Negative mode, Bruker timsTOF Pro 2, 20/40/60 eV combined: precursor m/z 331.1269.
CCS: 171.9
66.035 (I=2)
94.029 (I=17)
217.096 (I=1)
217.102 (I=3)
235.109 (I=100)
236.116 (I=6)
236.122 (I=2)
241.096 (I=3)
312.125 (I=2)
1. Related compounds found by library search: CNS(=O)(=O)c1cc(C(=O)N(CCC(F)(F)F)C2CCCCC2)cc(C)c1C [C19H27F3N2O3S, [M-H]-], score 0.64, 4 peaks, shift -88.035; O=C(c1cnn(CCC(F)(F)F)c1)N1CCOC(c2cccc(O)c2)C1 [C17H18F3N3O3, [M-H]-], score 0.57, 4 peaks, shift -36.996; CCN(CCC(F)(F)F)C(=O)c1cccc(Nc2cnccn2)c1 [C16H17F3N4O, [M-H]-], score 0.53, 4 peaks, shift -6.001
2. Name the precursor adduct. [M-H]-
3. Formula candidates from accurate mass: C10H20ClF3N6O (+0.8 ppm), C15H19F3N2O3 (-1.8 ppm), C12H21ClN6O3 (-6.6 ppm); 60 CHNOPSFCl formulas within 10 ppm
4. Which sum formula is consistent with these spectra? C15H19F3N2O3
5. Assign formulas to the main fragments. 236.116 C12H16N2O3-; 235.109 C12H15N2O3-; 94.029 C5H4NO-
6. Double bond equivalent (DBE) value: 6
7. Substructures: amide; alcohol; pyridine; trifluoromethyl
8. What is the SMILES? CC(Oc1ncccc1C(=O)NCC1(CCO)CC1)C(F)(F)F
9. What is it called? N-{[1-(2-hydroxyethyl)cyclopropyl]methyl}-2-[(1,1,1-trifluoropropan-2-yl)oxy]pyridine-3-carboxamide
